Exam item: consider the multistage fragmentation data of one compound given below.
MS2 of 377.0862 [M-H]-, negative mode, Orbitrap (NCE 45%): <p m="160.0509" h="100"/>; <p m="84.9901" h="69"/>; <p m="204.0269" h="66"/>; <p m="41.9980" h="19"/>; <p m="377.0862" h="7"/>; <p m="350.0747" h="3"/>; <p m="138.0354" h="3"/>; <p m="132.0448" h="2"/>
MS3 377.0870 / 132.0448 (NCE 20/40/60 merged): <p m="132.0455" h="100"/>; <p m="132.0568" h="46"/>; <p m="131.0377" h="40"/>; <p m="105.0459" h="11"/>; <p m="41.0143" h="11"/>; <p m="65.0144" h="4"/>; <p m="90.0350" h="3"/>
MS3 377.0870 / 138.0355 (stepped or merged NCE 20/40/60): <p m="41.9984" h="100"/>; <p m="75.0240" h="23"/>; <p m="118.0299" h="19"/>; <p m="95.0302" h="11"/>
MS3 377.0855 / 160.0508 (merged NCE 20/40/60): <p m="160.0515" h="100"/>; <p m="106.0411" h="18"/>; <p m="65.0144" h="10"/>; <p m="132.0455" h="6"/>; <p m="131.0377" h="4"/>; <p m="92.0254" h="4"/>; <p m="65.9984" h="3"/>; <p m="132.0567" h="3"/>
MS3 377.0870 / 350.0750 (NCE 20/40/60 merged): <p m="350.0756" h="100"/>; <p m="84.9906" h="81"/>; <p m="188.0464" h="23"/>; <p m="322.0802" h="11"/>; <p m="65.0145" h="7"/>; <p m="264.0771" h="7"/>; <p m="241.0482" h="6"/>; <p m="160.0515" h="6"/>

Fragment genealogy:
C17H12F3N4O3-, minus C9H6F3N3O2 gives C8H6NO-
C17H12F3N4O3-, minus C7H8F3N3O3 gives C10H4N-
C17H12F3N4O3-, minus C9H6F3NO2 gives C8H6N3O-
C17H12F3N4O3-, minus CHN gives C16H11F3N3O3-
FORMULA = C17H13F3N4O3
SMILES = O=C(c1cccc(OC(F)(F)F)c1)N1CCc2nc3cc[nH]n3c(=O)c2C1
